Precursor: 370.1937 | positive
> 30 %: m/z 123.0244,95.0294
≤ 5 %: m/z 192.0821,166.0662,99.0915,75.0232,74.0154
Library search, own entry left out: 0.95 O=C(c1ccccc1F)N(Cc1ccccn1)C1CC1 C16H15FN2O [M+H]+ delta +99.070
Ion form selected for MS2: [M+H]+
Which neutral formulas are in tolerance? C22H28NO2P (+1.8 ppm), C21H24FN3O2 (+3.2 ppm), C16H33ClNO4P (+7.7 ppm); 50 CHNOPSFCl formulas within 10 ppm
Which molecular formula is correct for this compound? C21H24FN3O2
Identify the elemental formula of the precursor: C21H25FN3O2+
Output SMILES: Cc1ccc(NC(=O)CN2CCN(C(=O)c3ccc(F)cc3)CC2)cc1C
Instrument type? Bruker timsTOF Pro 2
Which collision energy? 60 eV
Collision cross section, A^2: 198.3
